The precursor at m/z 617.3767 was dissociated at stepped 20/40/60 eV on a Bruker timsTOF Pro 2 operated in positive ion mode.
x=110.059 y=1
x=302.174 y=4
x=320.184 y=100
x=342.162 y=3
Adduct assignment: [2M+Na]+. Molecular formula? C16H27NO4. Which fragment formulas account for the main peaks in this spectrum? 320.184 C16H27NNaO4+; 302.174 C16H25NNaO3+. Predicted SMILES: O=C(CCCC1CCCCC1)N1CCC(O)(C(=O)O)CC1.
